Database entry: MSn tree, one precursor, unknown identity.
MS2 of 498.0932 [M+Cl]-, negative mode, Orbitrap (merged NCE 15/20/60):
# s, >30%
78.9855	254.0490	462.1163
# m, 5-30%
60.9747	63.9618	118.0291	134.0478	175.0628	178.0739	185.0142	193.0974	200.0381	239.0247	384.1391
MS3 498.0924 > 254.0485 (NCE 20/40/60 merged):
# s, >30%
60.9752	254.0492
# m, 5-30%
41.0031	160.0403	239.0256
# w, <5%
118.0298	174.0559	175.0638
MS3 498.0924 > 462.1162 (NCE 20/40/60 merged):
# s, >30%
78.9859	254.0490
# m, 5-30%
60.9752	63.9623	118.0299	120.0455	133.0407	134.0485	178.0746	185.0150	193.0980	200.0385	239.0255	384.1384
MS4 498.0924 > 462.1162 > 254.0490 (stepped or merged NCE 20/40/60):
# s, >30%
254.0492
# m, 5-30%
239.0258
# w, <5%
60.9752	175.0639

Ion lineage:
C21H25ClN3O5S2- -(ClH)-> C21H24N3O5S2- -(C10H12N2OS)-> C11H12NO4S-
Molecular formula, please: C21H25N3O5S2. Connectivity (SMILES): COc1ccc(N(C(C)C(=O)NN=Cc2ccc(OC3CSC3)cc2)S(C)(=O)=O)cc1.
